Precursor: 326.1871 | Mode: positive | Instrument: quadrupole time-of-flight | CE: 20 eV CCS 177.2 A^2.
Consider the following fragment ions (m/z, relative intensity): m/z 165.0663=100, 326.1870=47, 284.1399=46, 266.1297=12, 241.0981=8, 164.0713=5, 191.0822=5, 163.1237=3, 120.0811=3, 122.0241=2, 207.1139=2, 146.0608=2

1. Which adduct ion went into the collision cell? [M+H]+
2. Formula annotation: C19H23N3O2
3. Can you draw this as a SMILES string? CC(C)Oc1cccnc1C(=O)N1CCN(c2ccccc2)CC1
